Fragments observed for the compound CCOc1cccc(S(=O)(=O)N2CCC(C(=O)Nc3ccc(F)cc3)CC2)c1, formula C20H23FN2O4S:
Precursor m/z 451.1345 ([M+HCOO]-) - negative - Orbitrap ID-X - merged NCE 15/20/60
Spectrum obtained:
405.1288,1.00 C20H22FN2O4S-|200.0380,0.92 C8H10NO3S-|185.0271,0.14 C8H9O3S-|172.0068,0.03 C6H6NO3S-|170.9989,0.41 C6H5NO3S-|136.0762,0.09|110.0407,0.11 C6H5FN-|108.0450,0.03 C6H6NO-|107.0372,0.13 C6H5NO-|93.0341,0.07 C6H5O-|79.9807,0.03 H2NO2S-|63.9620,0.04 O2S-|45.0156,0.03|44.9977,0.03
